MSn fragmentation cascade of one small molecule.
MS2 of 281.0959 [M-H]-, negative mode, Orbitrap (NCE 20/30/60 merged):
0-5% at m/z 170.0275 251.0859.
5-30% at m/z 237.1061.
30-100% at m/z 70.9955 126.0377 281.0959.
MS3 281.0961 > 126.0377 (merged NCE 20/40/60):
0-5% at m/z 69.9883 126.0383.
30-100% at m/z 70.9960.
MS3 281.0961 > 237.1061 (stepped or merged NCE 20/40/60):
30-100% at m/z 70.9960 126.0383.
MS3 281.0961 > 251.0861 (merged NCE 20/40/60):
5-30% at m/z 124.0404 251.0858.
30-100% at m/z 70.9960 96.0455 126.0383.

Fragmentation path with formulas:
C13H17N2O3S- -(C7H9NO3)-> C6H8NS-
C13H17N2O3S- -(CO2)-> C12H17N2OS-
C13H17N2O3S- -(CH2O)-> C12H15N2O2S-
formula: C13H18N2O3S
smiles: CCc1nc(C)c(C(=O)N2CCC(C)(C(=O)O)C2)s1
